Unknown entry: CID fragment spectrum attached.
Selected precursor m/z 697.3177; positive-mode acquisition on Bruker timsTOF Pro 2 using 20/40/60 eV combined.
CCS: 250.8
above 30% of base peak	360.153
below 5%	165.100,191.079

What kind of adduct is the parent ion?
[2M+Na]+
State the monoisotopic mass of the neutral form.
337.1638
What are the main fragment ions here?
360.153 C16H23N3NaO5+
Molecular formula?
C16H23N3O5
SMILES:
COC(=O)c1cc(CNC(=O)NC(C)CN2CCCC2=O)oc1C
